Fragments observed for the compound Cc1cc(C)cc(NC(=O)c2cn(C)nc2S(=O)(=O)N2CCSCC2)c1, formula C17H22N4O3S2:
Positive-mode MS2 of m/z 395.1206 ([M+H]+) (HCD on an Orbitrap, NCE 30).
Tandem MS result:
m/z,Abund
101.029,100
274.032,35
292.075,23
141.011,14
228.113,8
116.016,7
100.021,4
136.075,4
